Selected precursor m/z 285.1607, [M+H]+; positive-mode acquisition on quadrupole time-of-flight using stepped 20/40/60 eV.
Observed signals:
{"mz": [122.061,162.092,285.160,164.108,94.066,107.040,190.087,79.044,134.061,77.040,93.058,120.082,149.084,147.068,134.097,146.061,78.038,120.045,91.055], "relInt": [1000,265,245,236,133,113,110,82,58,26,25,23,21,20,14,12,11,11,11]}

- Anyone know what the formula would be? C17H20N2O2
- Please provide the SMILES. CCc1[nH]ccc1C(=O)N1CC(C)Oc2cc(C)ccc21
- Annotated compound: 4-(2-ethyl-1H-pyrrole-3-carbonyl)-2,7-dimethyl-3,4-dihydro-2H-1,4-benzoxazine
